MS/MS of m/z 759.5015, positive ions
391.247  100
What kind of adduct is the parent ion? [2M+Na]+. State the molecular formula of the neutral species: C22H32N4O. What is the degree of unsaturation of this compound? 9. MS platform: Bruker timsTOF Pro 2. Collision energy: 40 eV.
